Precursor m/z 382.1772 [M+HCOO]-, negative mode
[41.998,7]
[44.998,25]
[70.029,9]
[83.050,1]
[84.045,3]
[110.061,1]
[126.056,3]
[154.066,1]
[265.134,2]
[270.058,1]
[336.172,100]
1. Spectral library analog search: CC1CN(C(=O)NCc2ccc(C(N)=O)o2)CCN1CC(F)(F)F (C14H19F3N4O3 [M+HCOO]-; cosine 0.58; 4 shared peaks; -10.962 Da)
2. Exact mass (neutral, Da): 337.1790
3. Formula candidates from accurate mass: C20H23N3O2 (-0.1 ppm), C15H24ClN7 (+2.4 ppm), C14H29Cl2N5 (-3.0 ppm), C17H24FN3O3 (-3.5 ppm), C13H20FN9O (+4.5 ppm); 15 CHNOPSFCl formulas within 5 ppm
4. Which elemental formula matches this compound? C20H23N3O2
5. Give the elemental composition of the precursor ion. C21H24N3O4-
6. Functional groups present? amide, lactam, benzene ring, pyridine
7. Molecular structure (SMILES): CC(NC(=O)C1(C)CCC(=O)NC1)c1ccc(-c2cccnc2)cc1
8. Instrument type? Orbitrap ID-X
9. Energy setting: NCE 15/20/60 merged
